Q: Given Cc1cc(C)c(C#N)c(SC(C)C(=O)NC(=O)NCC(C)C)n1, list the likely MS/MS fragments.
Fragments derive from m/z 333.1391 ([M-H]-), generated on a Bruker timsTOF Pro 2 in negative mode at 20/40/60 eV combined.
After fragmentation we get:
(115.0878 100) [C5H11N2O-]
(131.0621 7) [C8H7N2-]
(138.0386 11) [C7H8NS-]
(187.0331 6) [C10H7N2S-]
(191.0650 29) [C10H11N2S-]
(217.0445 25) [C11H9N2OS-]
(234.0708 51) [C11H12N3OS-]
(333.1391 11) [C16H21N4O2S-]
